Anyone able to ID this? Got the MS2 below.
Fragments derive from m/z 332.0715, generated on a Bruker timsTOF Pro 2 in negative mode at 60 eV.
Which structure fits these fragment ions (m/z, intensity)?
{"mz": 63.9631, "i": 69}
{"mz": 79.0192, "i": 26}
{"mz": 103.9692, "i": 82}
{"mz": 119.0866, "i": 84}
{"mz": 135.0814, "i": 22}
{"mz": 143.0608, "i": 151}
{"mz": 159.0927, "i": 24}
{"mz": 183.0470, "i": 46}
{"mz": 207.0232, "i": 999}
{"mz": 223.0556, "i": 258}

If [M-H]- is correct, the neutral compound is 332.0715 + 1.0073 = 333.0788 Da.
Tolerance 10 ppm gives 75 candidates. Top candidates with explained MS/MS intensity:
C15H15N3O4S +1.3 ppm, 100%
C12H16FN3O5S -2.1 ppm, 100%
C10H16ClN7O2S +3.9 ppm, 100%
Tied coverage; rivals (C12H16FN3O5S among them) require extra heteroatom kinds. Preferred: C15H15N3O4S, +1.3 ppm, RDBE 10.
Fragment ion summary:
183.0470 C9H11O2S-, loss of C6H3N3O2
119.0866 C9H11-, loss of C6H3N3O4S
63.9631 O2S-, loss of C15H14N3O2
Fragmentation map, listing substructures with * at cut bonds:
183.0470 *S(=O)(=O)c1ccc(C(C)C)cc1
119.0866 *c1ccc(C(C)C)cc1
Candidate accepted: c1(-c2nnc(NS(=O)(=O)c3ccc(C(C)C)cc3)o2)ccco1, C15H15N3O4S.
